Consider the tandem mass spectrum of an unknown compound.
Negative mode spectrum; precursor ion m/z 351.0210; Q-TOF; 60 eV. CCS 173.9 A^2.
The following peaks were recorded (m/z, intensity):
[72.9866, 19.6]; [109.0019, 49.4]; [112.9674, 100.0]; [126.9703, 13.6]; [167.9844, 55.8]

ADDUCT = [M-H]-
NEUTRAL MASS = 352.0276
PRECURSOR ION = C11H10F3N4O2S2-
FRAGMENTS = 167.9844 C3HF3N3S-
FORMULA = C11H11F3N4O2S2
RDBE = 7
GROUPS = alcohol, urea, thiophene, trifluoromethyl
NAME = 1-[3-hydroxy-1-(thiophen-2-yl)propyl]-3-[5-(trifluoromethyl)-1,3,4-thiadiazol-2-yl]urea
SMILES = O=C(Nc1nnc(C(F)(F)F)s1)NC(CCO)c1cccs1
